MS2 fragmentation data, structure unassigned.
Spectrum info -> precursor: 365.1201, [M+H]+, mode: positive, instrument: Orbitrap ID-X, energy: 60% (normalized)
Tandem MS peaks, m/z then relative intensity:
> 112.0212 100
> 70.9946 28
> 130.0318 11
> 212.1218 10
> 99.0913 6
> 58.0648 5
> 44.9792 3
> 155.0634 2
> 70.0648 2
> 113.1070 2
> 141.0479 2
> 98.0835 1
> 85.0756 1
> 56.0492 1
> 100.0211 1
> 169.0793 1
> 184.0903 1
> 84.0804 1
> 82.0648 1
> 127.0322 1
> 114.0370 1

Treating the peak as [M+H]+ leaves a neutral of 365.1201 - 1.0073 = 364.1128 Da.
Accurate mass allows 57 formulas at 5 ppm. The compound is C17H21ClN4OS (+1.0 ppm, 9 rings plus double bonds).
Fragment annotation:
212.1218 C10H18N3S+, loss of C7H4ClNO
112.0212 C5H6NS+, loss of C12H16ClN3O
99.0913 C5H11N2+, loss of C12H11ClN2OS
58.0648 C3H8N+, loss of C14H14ClN3OS
Substructure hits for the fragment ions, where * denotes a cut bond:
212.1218 *N1CCCN(Cc2csc(C)n2)CC1
112.0212 *Cc1csc(C)n1
99.0913 *N1CCCN(*)CC1
Compound: Cc1nc(CN2CCCN(C(=O)Nc3cccc(Cl)c3)CC2)cs1; Formula: C17H21ClN4OS
